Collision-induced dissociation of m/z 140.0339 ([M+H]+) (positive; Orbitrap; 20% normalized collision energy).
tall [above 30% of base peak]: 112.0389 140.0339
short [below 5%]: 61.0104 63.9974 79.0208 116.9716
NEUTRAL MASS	139.0269
CANDIDATE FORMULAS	C4H7F2NS (-0.7 ppm), C6H5NO3 (-2.3 ppm)
FORMULA	C6H5NO3
RDBE	5
